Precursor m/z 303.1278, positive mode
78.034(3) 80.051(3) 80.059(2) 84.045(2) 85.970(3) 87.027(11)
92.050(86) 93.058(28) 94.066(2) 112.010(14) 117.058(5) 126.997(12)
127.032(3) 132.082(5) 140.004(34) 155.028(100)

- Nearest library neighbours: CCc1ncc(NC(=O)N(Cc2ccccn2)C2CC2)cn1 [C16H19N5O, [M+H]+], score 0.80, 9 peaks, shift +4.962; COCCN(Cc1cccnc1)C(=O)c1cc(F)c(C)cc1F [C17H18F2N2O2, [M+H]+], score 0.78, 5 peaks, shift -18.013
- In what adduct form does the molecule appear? [M+H]+
- Monoisotopic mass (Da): 302.1201
- Which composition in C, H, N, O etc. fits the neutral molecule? C15H18N4OS
- Calculated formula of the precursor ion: C15H19N4OS+
- Deduced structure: CCc1cnc(NC(=O)N(Cc2ccccn2)C2CC2)s1
- Instrument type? Bruker timsTOF Pro 2
- Collision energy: 60 eV
- CCS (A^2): 168.3
